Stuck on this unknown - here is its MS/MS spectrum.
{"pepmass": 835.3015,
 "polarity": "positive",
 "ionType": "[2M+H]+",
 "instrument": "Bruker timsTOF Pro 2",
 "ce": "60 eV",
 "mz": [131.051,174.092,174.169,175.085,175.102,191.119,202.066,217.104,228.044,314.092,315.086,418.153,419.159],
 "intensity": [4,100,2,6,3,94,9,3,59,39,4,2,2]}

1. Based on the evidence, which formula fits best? C19H23N5O4S
2. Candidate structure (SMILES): CN(C)S(=O)(=O)c1ccc(NC(=O)N2CCNC(=O)CC2c2ccccc2)nc1
